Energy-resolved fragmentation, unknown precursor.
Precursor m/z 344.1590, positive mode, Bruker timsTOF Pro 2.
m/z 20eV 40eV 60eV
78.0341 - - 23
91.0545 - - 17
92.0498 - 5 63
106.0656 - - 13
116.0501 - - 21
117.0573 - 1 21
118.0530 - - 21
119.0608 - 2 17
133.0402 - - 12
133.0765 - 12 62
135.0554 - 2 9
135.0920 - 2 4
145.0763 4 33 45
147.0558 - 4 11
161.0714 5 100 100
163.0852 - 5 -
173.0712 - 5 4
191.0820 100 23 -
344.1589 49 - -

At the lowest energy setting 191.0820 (C10H11N2O2+) is the base peak; at the highest, 161.0714 (C9H9N2O+) is.
{"adduct": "[M+H]+", "fragments": "191.0820 C10H11N2O2+; 161.0714 C9H9N2O+; 147.0558 C8H7N2O+; 145.0763 C9H9N2+; 133.0765 C8H9N2+; 133.0402 C7H5N2O+; 119.0608 C7H7N2+; 118.0530 C7H6N2+", "formula": "C16H20F3N3O2", "smiles": "O=C(c1cccnc1N1CCOCC1)N1CCCC(C(F)(F)F)C1"}
